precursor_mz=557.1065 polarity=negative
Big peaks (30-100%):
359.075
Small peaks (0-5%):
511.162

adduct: [M+Cl]-
neutral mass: 522.1373
candidate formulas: C24H31ClF3O3PS (-0.2 ppm), C24H26O13 (-0.5 ppm), C23H25Cl2F5N4 (-1.0 ppm), C20H24FN8O4PS (+1.6 ppm); 292 CHNOPSFCl formulas within 5 ppm
formula: C24H26O13
smiles: C1(O)C(CO)OC(Oc2cc3occ(-c4cc(O)c(OC)cc4OC)c(=O)c3c(O)c2OC)C(O)C1O
instrument: Orbitrap ID-X
collision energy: 15% (normalized)
